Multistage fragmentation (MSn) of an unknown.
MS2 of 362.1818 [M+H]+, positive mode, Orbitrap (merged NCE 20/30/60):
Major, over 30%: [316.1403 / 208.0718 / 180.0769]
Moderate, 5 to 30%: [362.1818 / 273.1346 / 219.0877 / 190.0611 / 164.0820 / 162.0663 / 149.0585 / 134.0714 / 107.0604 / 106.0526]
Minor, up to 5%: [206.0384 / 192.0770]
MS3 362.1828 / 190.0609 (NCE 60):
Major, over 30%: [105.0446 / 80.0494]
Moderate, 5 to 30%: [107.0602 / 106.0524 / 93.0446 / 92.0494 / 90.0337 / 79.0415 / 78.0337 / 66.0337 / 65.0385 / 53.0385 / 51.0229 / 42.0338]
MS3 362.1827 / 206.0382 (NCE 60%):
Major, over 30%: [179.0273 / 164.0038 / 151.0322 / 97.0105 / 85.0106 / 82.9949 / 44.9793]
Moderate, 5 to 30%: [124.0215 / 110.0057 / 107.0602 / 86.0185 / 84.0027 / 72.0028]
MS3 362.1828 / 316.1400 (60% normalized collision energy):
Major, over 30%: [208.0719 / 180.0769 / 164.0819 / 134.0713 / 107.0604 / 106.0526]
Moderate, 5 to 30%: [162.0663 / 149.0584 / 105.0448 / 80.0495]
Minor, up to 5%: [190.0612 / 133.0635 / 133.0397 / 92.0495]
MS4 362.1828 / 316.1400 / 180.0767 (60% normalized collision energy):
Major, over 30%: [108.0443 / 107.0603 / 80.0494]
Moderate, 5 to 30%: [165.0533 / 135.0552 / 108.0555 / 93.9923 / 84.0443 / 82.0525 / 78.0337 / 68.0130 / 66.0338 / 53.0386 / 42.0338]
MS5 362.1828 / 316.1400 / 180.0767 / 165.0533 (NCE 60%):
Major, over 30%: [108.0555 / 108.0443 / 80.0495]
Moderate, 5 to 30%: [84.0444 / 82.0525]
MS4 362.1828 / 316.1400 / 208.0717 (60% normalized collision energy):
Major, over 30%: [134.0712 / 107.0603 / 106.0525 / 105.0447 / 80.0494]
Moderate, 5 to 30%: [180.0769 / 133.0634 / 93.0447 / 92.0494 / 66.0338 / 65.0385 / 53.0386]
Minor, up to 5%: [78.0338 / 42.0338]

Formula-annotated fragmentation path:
C17H24N5O4+, minus C8H16N2O2 gives C9H8N3O2+
C17H24N5O4+, minus C2H6O gives C15H18N5O3+
1. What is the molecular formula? C17H23N5O4
2. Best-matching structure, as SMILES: CCOC(=O)NC1CCN(C(=O)c2cc(C)nc3c2c(=O)[nH]n3C)CC1
